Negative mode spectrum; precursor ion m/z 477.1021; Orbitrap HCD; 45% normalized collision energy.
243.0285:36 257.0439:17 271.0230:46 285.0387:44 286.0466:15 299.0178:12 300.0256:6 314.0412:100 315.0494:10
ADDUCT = [M-H]-
NEUTRAL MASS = 478.1111
CANDIDATE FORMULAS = C15H27FN2O10S2 (+0.5 ppm), C23H21ClF2N2O5 (-2.8 ppm), C22H22O12 (-3.7 ppm), C14H23ClF4N8S2 (-3.8 ppm); 218 CHNOPSFCl formulas within 5 ppm
FORMULA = C22H22O12
FRAGMENTS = 314.0412 C16H10O7-, 286.0466 C15H10O6-, 285.0387 C15H9O6-, 271.0230 C14H7O6-, 257.0439 C14H9O5-
CLASS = Phenylpropanoids and polyketides > Flavonoids > Flavonoid glycosides
NP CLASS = Shikimates and Phenylpropanoids; Flavonoids; Flavonols
NAME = Isorhamnetin 3-galactoside
SMILES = COc1cc(-c2oc3cc(O)cc(O)c3c(=O)c2OC2OC(CO)C(O)C(O)C2O)ccc1O
